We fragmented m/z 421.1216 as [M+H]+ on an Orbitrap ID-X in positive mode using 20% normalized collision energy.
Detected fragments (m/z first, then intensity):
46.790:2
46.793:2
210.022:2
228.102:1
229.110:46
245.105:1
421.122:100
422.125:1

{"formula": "C23H20N2O4S", "fragments": "229.110 C14H15NO2+", "smiles": "CC1(C)CC(=O)c2c(oc3ccc(NS(=O)(=O)c4cccc5cccnc45)cc23)C1"}
